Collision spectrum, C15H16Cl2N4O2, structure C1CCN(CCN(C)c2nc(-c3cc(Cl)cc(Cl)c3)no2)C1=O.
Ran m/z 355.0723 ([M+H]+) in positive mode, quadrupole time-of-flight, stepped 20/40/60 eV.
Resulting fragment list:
| m/z | rel. int. |
|---|---|
| 69.0335 | 10 |
| 84.0806 | 8 |
| 112.0761 | 100 |
| 113.0712 | 4 |
| 125.1077 | 33 |
| 141.1031 | 6 |
| 169.0977 | 8 |
| 355.0731 | 21 |
CCS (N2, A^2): 178.9
